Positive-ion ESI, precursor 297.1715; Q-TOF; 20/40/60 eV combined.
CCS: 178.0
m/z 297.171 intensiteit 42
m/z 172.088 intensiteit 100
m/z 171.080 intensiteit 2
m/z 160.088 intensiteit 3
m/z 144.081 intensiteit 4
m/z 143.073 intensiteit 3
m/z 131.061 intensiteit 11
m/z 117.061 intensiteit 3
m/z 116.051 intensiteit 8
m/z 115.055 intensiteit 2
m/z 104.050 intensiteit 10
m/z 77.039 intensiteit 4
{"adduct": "[M+H]+", "formula": "C17H20N4O", "fragments": "172.088 C10H10N3+; 144.081 C10H10N+; 116.051 C8H6N+; 104.050 C7H6N+; 77.039 C6H5+", "smiles": "c1ccc(-c2n[nH]c(C)n2)cc1CNC(=O)C1CC1C1CC1"}
